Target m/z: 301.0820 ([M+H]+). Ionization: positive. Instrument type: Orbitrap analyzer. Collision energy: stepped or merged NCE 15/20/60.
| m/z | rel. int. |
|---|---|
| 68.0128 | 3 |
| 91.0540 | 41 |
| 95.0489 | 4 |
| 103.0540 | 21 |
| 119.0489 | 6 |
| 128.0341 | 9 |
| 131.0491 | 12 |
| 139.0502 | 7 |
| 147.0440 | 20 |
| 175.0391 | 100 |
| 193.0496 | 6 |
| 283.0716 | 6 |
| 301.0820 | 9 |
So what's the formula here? C15H12N2O5. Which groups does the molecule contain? carboxylic acid, amide, benzene ring, furan. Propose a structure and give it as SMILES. Cc1ocnc1C(=O)NCc1c(C(=O)O)oc2ccccc12.
